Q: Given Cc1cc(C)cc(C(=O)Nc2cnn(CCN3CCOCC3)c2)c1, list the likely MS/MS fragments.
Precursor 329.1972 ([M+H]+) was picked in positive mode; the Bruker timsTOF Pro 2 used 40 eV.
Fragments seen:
70.065 9 C4H8N+
84.081 7 C5H10N+
86.097 2 C5H12N+
114.092 100 C6H12NO+
133.065 2 C9H9O+
Collision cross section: 193.0
